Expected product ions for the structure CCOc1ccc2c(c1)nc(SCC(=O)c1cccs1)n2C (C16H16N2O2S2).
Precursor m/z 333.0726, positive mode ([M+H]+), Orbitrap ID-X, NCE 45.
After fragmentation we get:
intense at m/z 180.035; 208.067.
moderate at m/z 179.028; 207.059; 333.074.
faint at m/z 97.011; 193.043; 221.074; 249.070.
